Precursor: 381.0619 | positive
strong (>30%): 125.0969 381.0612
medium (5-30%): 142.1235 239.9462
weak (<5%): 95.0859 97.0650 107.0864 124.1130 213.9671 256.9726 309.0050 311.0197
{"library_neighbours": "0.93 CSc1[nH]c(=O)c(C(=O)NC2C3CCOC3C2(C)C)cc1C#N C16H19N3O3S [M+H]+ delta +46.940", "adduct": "[M+H]+", "formula": "C17H18BrFN2O2", "precursor_ion": "C17H19BrFN2O2+", "smiles": "CC1(C)C(NC(=O)c2cc3c(F)cc(Br)cc3[nH]2)C2CCOC21", "instrument": "Bruker timsTOF Pro 2", "collision_energy": "20 eV", "ccs": "182.9"}
